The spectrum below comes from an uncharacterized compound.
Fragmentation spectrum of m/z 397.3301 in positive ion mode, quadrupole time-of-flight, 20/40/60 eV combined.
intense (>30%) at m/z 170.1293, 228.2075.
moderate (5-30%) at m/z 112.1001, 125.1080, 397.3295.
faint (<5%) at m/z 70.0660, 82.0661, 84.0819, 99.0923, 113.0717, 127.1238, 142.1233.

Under [M+H]+, neutral M equals 397.3301 - 1.0073 = 396.3228 Da.
10 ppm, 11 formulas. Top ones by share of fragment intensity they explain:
C20H40N6O2 +3.9 ppm, 100%
C15H38F2N10 -5.2 ppm, 33%
C22H41FN4O -9.1 ppm, 100%
Tie-break: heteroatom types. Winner C20H40N6O2 (+3.9 ppm, RDBE 4); runner-up C22H41FN4O needs more element kinds.
Diagnostic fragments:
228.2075 C12H26N3O+, loss of C8H15N3O
170.1293 C8H16N3O+, loss of C12H25N3O
142.1233 C8H16NO+, loss of C12H25N5O
127.1238 C7H15N2+, loss of C13H26N4O2
125.1080 C7H13N2+, loss of C13H28N4O2
112.1001 C6H12N2+, loss of C14H29N4O2
84.0819 C5H10N+, loss of C15H31N5O2
Product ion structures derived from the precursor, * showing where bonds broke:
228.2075 *N1CCN(CC2CN(C(C)C)CCO2)CC1
170.1293 *C(=O)NCC1CN(C)CCN1C
142.1233 *CC1CN(C(C)C)CCO1
127.1238 *CC1CN(C)CCN1C
Structure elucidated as C1CN(C(C)C)CC(CN2CCN(C(=O)NCC3CN(C)CCN3C)CC2)O1; its formula is C20H40N6O2.
Stereoisomers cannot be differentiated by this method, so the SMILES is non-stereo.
